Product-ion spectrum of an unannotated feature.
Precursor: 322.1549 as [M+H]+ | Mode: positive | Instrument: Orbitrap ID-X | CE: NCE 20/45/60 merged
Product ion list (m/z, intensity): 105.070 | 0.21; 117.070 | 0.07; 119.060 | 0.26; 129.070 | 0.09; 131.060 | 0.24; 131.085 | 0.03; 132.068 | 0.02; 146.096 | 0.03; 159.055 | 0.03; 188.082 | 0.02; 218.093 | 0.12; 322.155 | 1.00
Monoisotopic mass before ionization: 321.1477. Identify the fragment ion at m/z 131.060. C8H7N2+. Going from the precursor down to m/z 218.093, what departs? C8H8. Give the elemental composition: C19H19N3O2. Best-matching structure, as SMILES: O=C(Cn1cnc2ccccc21)NCC1Cc2ccccc2CO1.
